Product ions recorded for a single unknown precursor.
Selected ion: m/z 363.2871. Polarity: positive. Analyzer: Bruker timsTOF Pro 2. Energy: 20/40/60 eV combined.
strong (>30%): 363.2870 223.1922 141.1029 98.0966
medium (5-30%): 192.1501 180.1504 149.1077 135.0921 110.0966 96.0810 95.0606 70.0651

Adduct [M+H]+ -> M = 363.2871 - 1.0073 = 362.2798 Da
The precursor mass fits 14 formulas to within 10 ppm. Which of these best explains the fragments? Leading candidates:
C19H34N6O +1.1 ppm, 100%
C16H35FN6O2 -2.0 ppm, 57%
C17H39N4O2P -3.4 ppm, 57%
C16H38N6OS -8.2 ppm, 57%
C19H39FN2OS +8.6 ppm, 57%
Chosen: C19H34N6O. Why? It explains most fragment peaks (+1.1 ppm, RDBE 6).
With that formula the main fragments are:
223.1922 C12H23N4+, loss of C7H12N2O
192.1501 C11H18N3+, loss of C8H17N3O
180.1504 C10H18N3+, loss of C9H17N3O
141.1029 C7H13N2O+, loss of C12H22N4
98.0966 C6H12N+, loss of C13H23N5O
Substructure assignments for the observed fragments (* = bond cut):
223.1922 *N(C)CC1CCCN(C)C1c1cnn(C)c1
192.1501 *CC1CCCN(C)C1c1cnn(C)c1
180.1504 *C1CCCN(C)C1c1cnn(C)c1
141.1029 *C(=O)NC1CCN(C)CC1
Final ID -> C1CN(C)CCC1NC(=O)N(C)CC1CCCN(C)C1c1cnn(C)c1 | C19H34N6O
Configuration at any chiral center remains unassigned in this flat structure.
